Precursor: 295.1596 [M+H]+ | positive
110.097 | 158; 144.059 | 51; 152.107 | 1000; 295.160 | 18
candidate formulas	C11H20F6N2 (-2.5 ppm), C14H22N4OS (+3.0 ppm), C16H20F2N2O (-7.0 ppm); 20 CHNOPSFCl formulas within 10 ppm
formula	C14H22N4OS
precursor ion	C14H23N4OS+
fragments	152.107 C9H14NO+, 144.059 C5H10N3S+, 110.097 C7H12N+
smiles	n1cc(C(C)(C)C)oc1C(C)Sc1nncn1C(C)C
instrument	Bruker timsTOF Pro 2
collision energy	20 eV
